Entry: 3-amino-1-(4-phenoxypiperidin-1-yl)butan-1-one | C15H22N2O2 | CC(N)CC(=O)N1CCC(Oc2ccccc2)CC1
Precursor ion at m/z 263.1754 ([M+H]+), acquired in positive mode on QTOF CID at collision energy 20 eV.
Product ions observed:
- moz = 84.0818 i = 18 label = C5H10N+
- moz = 110.0607 i = 4 label = C6H8NO+
- moz = 126.0919 i = 33 label = C7H12NO+
- moz = 152.1079 i = 4 label = C9H14NO+
- moz = 178.1234 i = 15 label = C11H16NO+
- moz = 202.1234 i = 14 label = C13H16NO+
- moz = 204.1026 i = 30 label = C12H14NO2+
- moz = 220.1339 i = 100 label = C13H18NO2+
- moz = 246.1495 i = 36 label = C15H20NO2+
- moz = 263.1763 i = 42 label = C15H23N2O2+
CCS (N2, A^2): 169.2
